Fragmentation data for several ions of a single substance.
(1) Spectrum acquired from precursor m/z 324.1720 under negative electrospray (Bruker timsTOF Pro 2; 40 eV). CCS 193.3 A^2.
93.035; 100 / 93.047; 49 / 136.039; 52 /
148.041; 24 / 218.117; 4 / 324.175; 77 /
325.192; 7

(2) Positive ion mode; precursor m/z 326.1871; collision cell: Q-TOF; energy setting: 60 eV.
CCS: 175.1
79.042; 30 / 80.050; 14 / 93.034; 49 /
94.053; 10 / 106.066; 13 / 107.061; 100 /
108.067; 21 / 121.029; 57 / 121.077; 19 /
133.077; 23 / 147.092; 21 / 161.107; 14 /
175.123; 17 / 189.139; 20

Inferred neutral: 325.1793 from 324.1720 as [M-H]-, 325.1798 from 326.1871 as [M+H]+
Molecular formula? C19H23N3O2
Peak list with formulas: from the [M+H]+ precursor, 133.077 C8H9N2+, 121.029 C7H5O2+, 107.061 C6H7N2+, 93.034 C6H5O+, 79.042 C5H5N+
Name: 3-hydroxy-N-{2-[1-(pyridin-4-yl)piperidin-4-yl]ethyl}benzamide
Candidate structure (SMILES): O=C(NCCC1CCN(c2ccncc2)CC1)c1cccc(O)c1
